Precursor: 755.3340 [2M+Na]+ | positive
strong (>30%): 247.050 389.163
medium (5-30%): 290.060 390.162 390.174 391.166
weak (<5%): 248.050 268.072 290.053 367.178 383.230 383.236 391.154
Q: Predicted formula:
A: C17H26N4O3S
Q: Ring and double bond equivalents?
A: 7
Q: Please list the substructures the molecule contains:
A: amide, imide, urea, thioether, pyrimidine
Q: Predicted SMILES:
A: CCCc1cc(O)nc(SC(C)C(=O)NC(=O)NC2CCCCC2)n1
Q: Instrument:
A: Bruker timsTOF Pro 2
Q: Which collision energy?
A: 40 eV
Q: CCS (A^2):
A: 283.0
